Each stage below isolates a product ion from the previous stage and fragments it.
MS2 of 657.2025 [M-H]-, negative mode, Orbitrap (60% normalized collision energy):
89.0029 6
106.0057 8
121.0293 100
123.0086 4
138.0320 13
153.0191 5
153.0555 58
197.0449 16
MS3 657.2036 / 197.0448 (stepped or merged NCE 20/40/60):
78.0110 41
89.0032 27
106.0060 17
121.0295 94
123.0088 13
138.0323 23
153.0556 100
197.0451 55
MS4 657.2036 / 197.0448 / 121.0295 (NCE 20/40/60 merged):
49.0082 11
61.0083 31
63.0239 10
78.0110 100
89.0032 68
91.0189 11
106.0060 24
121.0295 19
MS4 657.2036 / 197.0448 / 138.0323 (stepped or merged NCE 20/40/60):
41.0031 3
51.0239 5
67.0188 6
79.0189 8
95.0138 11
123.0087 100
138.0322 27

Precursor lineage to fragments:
C29H37O17-, minus C20H28O12 gives C9H9O5-, minus C2H4O3 gives C7H5O2-
C29H37O17-, minus C20H28O12 gives C9H9O5-, minus C2H3O2 gives C7H6O3-
1. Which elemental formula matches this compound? C29H38O17
2. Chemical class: Phenylpropanoids and polyketides > Tannins > Hydrolyzable tannins
3. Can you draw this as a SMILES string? c1(OC)cc(CO)cc(OC)c1OC1OC(COC2OCC(O)(COC(=O)c3cc(OC)c(O)c(OC)c3)C2O)C(O)C(O)C1O
